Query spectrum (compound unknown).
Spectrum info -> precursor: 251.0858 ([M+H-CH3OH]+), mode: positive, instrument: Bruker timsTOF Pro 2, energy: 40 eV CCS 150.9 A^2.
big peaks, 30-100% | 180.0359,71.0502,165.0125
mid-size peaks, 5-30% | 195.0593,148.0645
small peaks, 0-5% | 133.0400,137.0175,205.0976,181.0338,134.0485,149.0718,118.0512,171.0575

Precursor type [M+H-CH3OH]+; M(neutral) = 251.0858 + 31.0189 = 282.1047 Da.
Even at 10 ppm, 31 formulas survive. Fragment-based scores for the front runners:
C13H18N2O3S +3.3 ppm, 70%
C8H19ClN6OS +6.3 ppm, 69%
C7H19N6O2PS +6.9 ppm, 70%
Fragment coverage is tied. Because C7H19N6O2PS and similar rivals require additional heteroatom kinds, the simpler C13H18N2O3S is chosen (+3.3 ppm; RDBE 6).
Main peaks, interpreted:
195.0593 C9H11N2OS+, loss of C3H4O
180.0359 C8H8N2OS+, loss of C4H7O
165.0125 C7H5N2OS+, loss of C5H10O
148.0645 C8H8N2O+, loss of C4H7OS
133.0400 C7H5N2O+, loss of C5H10OS
71.0502 C4H7O+, loss of C8H8N2OS
Fragment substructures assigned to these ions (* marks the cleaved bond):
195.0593 *CSc1nc2ccc(OC)cc2[nH]1
180.0359 *Sc1nc2ccc(OC)cc2[nH]1
165.0125 *Oc1ccc2nc(S*)[nH]c2c1
148.0645 *c1nc2ccc(OC)cc2[nH]1
Annotation: COc1ccc2nc(SCCC(OC)OC)[nH]c2c1, C13H18N2O3S
